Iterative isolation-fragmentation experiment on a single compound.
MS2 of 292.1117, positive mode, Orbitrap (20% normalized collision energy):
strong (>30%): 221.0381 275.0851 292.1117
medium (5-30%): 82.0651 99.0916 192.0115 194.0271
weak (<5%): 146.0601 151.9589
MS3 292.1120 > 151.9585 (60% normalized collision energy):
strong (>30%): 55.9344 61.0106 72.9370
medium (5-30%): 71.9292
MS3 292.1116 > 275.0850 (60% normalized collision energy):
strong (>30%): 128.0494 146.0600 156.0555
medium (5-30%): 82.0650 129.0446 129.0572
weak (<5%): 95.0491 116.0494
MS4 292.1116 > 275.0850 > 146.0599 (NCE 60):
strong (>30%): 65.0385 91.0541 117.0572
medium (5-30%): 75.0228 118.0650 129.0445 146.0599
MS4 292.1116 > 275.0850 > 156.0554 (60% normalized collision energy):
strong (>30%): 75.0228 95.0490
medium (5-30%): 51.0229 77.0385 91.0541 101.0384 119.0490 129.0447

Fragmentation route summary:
C14H18N3O2S+ -(H3N)-> C14H15N2O2S+
Adduct: [M+H]+
Formula: C14H17N3O2S
Smiles: NC1CCN(S(=O)(=O)c2cccc3cnccc23)CC1
